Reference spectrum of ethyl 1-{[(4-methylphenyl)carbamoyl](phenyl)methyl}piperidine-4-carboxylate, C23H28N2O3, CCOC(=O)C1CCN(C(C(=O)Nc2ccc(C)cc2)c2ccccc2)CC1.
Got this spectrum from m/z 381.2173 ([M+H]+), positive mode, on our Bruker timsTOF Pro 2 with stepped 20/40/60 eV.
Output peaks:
s, above 30% of base peak: 146.0606	196.1124	218.1182	246.1494	381.2182
m, 5-30%: 91.0544	118.0655	158.1179
